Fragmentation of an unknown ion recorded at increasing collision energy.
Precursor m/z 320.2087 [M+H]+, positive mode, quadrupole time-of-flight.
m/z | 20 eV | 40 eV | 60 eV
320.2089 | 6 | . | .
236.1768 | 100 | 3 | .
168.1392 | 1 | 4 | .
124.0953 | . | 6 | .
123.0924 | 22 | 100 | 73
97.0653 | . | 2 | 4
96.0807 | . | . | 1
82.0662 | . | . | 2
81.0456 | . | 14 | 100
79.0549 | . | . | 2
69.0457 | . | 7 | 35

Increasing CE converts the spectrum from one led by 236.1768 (C13H22N3O+) to one led by 81.0456 (C4H5N2+).
Fragments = 236.1768 C13H22N3O+, 123.0924 C7H11N2+, 81.0456 C4H5N2+, 69.0457 C3H5N2+
Formula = C16H25N5O2
Smiles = Cc1noc(C(NC(C)CCn2cccn2)C2CCOCC2)n1
Name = [(3-methyl-1,2,4-oxadiazol-5-yl)(oxan-4-yl)methyl][4-(1H-pyrazol-1-yl)butan-2-yl]amine
